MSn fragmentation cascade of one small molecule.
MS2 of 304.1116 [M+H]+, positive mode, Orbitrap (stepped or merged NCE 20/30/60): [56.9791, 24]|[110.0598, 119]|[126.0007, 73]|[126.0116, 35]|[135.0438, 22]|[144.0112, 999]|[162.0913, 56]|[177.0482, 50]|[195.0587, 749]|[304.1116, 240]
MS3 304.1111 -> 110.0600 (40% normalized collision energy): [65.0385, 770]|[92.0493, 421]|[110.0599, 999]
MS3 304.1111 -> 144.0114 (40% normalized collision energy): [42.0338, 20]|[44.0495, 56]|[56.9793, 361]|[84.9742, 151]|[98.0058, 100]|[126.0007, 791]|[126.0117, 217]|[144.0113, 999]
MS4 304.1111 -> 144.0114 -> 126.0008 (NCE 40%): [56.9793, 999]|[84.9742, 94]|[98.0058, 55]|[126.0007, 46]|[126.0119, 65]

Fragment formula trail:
C15H18N3O2S+ -(C9H10N2OS)-> C6H8NO+
FORMULA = C15H17N3O2S
SMILES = Cc1ccc(OC2CCN(C(=O)c3csc(C)n3)C2)nc1
